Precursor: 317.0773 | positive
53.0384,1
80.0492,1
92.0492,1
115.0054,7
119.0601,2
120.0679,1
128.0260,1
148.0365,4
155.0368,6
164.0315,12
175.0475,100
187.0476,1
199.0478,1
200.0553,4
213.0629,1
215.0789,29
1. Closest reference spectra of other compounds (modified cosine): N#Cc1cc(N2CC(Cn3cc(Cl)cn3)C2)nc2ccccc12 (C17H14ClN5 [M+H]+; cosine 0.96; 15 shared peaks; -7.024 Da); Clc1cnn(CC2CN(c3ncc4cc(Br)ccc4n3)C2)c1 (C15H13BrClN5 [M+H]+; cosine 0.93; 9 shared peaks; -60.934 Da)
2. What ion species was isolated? [M+H]+
3. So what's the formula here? C13H12ClF3N4
4. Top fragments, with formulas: 215.0789 C10H10F3N2+; 175.0475 C7H6F3N2+; 115.0054 C4H4ClN2+
5. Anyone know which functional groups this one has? pyridine, pyrazole, trifluoromethyl, aryl chloride
6. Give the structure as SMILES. FC(F)(F)c1ccc(N2CC(Cn3cc(Cl)cn3)C2)nc1
7. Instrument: Orbitrap ID-X
8. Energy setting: NCE 60%
